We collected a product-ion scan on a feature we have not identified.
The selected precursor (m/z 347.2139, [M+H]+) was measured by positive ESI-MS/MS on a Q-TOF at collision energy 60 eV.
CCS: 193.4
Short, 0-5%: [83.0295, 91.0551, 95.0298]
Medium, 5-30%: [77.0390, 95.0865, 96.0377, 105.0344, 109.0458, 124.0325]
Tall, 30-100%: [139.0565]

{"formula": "C20H27FN2O2", "smiles": "COc1ccc(CN2CCN(C(=O)C3CC4CCC3C4)CC2)cc1F"}
